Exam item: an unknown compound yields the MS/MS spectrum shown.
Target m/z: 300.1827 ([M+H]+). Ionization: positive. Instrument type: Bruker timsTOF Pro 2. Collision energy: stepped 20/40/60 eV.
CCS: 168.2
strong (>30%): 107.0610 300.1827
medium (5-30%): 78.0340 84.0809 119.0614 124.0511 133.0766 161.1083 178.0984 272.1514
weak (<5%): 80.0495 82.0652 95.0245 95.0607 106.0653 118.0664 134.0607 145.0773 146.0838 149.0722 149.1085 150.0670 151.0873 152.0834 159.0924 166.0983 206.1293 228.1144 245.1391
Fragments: 272.1514 C14H18N5O+, 178.0984 C9H12N3O+, 107.0610 C6H7N2+
Neutral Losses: C2H4 (ethylene) to 272.1514
Formula: C16H21N5O
Smiles: CCOc1cc(N2CCC(CNc3ccccn3)C2)ncn1
Name: N-{[1-(6-ethoxypyrimidin-4-yl)pyrrolidin-3-yl]methyl}pyridin-2-amine
